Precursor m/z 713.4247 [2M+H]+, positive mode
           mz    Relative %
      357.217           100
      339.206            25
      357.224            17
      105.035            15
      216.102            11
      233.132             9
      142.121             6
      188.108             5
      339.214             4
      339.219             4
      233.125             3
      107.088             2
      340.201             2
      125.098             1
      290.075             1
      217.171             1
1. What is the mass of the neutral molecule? 356.2100
2. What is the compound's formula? C21H28N2O3
3. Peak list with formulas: 357.217 C21H29N2O3+, 339.206 C21H27N2O2+, 105.035 C7H5O+
4. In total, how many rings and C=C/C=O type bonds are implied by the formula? 9
5. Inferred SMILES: O=C(c1ccccc1)N1CCC(C(=O)N2CCC(O)C23CCCC3)CC1
6. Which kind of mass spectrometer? Bruker timsTOF Pro 2
7. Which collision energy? stepped 20/40/60 eV
8. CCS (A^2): 275.8
